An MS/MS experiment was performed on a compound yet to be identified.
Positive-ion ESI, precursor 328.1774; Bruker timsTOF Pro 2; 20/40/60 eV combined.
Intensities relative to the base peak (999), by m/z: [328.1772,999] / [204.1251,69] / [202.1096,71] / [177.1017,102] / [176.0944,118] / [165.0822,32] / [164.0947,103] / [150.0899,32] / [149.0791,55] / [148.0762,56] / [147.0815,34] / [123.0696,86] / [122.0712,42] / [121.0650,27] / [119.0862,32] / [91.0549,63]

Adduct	[M+H]+
Neutral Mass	327.1695
Precursor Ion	C17H22N5O2+
Formula	C17H21N5O2
Rdbe	10
Groups	alcohol, aniline nitrogen, benzene ring, pyrimidine
Smiles	CCc1cc(NCC(O)COc2cccc(C)c2)n2ncnc2n1
